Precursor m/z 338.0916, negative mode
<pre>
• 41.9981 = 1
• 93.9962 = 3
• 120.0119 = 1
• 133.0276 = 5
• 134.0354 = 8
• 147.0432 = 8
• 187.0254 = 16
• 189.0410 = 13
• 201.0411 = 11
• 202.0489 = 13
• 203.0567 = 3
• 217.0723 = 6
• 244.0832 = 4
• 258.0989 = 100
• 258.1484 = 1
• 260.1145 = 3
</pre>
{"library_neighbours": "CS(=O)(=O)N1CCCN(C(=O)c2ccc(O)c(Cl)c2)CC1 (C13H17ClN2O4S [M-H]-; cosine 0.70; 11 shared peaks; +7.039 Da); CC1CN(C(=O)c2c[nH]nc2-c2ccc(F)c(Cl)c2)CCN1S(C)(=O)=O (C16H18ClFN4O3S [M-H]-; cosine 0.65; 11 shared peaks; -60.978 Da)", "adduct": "[M-H]-", "neutral_mass": "339.1001", "formula": "C13H17N5O4S", "groups": "amide, sulfonamide, pyridine, piperazine, imidazole", "smiles": "CC1CN(C(=O)c2cnc3[nH]c(=O)[nH]c3c2)CCN1S(C)(=O)=O", "instrument": "Orbitrap ID-X", "collision_energy": "NCE 60"}
